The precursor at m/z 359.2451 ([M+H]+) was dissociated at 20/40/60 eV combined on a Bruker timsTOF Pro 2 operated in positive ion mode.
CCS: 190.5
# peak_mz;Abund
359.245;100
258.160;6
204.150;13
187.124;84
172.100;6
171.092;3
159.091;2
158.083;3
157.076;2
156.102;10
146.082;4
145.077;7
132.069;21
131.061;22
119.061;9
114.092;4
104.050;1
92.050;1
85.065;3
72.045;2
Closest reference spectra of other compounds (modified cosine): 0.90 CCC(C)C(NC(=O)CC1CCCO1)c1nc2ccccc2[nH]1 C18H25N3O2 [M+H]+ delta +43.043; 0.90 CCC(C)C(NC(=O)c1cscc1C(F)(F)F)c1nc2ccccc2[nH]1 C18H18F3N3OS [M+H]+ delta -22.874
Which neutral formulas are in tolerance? C18H35N2O3P (-2.0 ppm), C20H30N4O2 (+2.6 ppm), C15H28F2N8 (-7.5 ppm); 22 CHNOPSFCl formulas within 10 ppm
Neutral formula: C20H30N4O2
SMILES: CCC(C)C(NC(=O)CCNC(=O)C(C)(C)C)c1nc2ccccc2[nH]1
